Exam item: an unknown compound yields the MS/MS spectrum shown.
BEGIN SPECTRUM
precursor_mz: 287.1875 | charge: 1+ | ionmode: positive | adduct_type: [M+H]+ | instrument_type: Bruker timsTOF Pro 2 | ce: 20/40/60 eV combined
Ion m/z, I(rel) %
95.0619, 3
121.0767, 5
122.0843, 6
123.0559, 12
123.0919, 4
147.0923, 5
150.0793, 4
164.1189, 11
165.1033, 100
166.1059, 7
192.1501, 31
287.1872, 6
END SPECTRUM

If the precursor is [M+H]+, then M = 287.1875 - 1.0073 = 286.1802 Da.
Formula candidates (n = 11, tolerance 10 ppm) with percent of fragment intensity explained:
C13H23FN4O2 -1.0 ppm, 94%
C16H22N4O +3.0 ppm, 95%
C13H26N4OS -8.8 ppm, 92%
Parsimony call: C16H22N4O (+3.0 ppm, RDBE 8) beats C13H23FN4O2, which covers the fragments equally but needs more heteroatom kinds.
Top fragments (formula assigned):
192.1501 C11H18N3+, loss of C5H5NO
165.1033 C9H13N2O+, loss of C7H10N2
164.1189 C9H14N3+, loss of C7H9NO
123.0559 C6H7N2O+, loss of C10H16N2
122.0843 C7H10N2+, loss of C9H13N2O
Fragment-to-structure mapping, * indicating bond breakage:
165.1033 *C(=O)c1cn(C)nc1C(C)(C)C
123.0559 *C(=O)N(*)c1ccncc1
122.0843 *N(CC)c1ccncc1
The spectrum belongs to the C16H22N4O compound CCN(C(=O)c1cn(C)nc1C(C)(C)C)c1ccncc1.
